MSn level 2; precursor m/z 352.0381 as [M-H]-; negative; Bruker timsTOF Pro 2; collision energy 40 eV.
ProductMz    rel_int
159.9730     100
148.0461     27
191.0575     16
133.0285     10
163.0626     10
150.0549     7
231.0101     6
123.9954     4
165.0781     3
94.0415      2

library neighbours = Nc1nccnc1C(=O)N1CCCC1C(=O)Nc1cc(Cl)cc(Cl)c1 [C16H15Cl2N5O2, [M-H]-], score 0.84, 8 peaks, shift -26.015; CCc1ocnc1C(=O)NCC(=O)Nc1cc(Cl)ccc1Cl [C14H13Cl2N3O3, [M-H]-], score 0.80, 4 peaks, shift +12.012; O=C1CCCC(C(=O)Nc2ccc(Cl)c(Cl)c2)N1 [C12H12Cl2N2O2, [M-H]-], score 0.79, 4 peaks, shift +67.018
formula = C14H13Cl2N5O2
fragments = 191.0575 C8H7N4O2-; 163.0626 C7H7N4O-; 159.9730 C6H4Cl2N-
smiles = CN(CC(=O)Nc1ccc(Cl)c(Cl)c1)C(=O)c1nccnc1N
name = 2-[1-(3-aminopyrazin-2-yl)-N-methylformamido]-N-(3,4-dichlorophenyl)acetamide
